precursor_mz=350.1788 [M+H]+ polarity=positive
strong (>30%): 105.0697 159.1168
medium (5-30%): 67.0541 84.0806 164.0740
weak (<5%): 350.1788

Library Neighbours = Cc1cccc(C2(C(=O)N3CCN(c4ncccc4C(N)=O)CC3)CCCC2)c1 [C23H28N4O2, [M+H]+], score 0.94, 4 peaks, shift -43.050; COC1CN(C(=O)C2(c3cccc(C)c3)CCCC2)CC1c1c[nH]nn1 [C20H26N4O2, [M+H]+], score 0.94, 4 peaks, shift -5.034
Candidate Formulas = C13H26F3NO6 (+0.9 ppm), C12H27N7OS2 (-0.9 ppm), C19H27NO3S (+1.0 ppm), C16H25F2NO5 (+4.1 ppm), C16H26ClF2N3O (-4.9 ppm); 19 CHNOPSFCl formulas within 5 ppm
Formula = C19H27NO3S
Fragments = 164.0740 C6H14NO2S+; 159.1168 C12H15+; 105.0697 C8H9+; 84.0806 C5H10N+; 67.0541 C5H7+
Diagnostic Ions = 84.0806 = tetrahydropyridinium (piperidine type)
Smiles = c1(C)cccc(C2(C(=O)N3CCCC(S(C)(=O)=O)C3)CCCC2)c1
Instrument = Orbitrap ID-X
Collision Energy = stepped or merged NCE 20/30/60
